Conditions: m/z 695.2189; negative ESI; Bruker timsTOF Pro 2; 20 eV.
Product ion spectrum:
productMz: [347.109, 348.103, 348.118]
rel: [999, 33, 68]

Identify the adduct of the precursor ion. [2M-H]-
What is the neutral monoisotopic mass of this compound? 348.1144
Chemical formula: C17H20N2O4S
